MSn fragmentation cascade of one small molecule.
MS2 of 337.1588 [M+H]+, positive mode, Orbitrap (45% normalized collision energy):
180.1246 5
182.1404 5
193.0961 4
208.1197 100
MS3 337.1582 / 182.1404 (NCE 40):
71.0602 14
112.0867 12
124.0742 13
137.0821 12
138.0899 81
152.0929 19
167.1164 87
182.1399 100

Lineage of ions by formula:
C15H19F2N6O+, minus C7H3F2NO gives C8H16N5+
Neutral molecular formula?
C15H18F2N6O
Connectivity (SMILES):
CN(C)c1ncc(NC(=O)Nc2cc(F)cc(F)c2)c(N(C)C)n1
